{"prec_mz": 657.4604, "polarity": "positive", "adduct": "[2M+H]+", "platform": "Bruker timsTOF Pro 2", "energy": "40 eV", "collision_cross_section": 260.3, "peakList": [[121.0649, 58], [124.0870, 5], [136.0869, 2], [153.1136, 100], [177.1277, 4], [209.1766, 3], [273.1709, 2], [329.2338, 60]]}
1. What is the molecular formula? C19H28N4O
2. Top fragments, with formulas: 329.2338 C19H29N4O+, 177.1277 C12H17O+, 153.1136 C7H13N4+, 124.0870 C6H10N3+, 121.0649 C8H9O+
3. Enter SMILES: CC(NCc1nnc2n1CCCC2)c1ccc(OC(C)(C)C)cc1
4. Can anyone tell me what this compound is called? {1-[4-(tert-butoxy)phenyl]ethyl}({5H,6H,7H,8H-[1,2,4]triazolo[4,3-a]pyridin-3-yl}methyl)amine
